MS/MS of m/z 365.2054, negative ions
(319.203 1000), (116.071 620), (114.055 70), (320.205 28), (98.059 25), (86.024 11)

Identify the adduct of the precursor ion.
[M+HCOO]-
Candidate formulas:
C14H24N8O (-0.3 ppm), C14H32N4S2 (+1.1 ppm), C19H26F2N2 (+2.5 ppm), C13H28N4O5 (+3.8 ppm), C18H28N2O3 (-8.7 ppm); 14 CHNOPSFCl formulas within 10 ppm
Which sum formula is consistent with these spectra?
C18H28N2O3
Q: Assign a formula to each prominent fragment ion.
319.203 C18H27N2O3-; 116.071 C5H10NO2-; 114.055 C5H8NO2-
What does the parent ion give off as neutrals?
CH2O2 (formic acid from the adduct) to 319.203
Name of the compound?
(2S,4S)-N-(2-benzyl-3-methylbutyl)-4-hydroxy-2-(hydroxymethyl)pyrrolidine-1-carboxamide
Assigned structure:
CC(C)C(CNC(=O)N1CC(O)CC1CO)Cc1ccccc1
Which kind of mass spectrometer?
Bruker timsTOF Pro 2
Energy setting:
20/40/60 eV combined
Collision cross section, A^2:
191.1
